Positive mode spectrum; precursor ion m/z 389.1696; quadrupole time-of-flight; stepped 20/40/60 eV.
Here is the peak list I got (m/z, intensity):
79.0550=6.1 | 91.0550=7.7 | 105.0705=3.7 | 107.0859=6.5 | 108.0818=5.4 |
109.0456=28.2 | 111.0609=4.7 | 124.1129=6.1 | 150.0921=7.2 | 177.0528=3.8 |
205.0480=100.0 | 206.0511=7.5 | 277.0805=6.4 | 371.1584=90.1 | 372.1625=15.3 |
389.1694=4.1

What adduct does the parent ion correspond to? [M+H]+. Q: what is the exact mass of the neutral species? 388.1610. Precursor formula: C18H24F3N2O4+. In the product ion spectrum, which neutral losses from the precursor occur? H2O (water) to 371.1584. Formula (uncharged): C18H23F3N2O4. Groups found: alcohol, methoxy, urea, benzene ring, piperidine, trifluoromethyl. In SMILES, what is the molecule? COc1cccc(OC(F)(F)F)c1CNC(=O)N1CCC(O)(C2CC2)CC1.
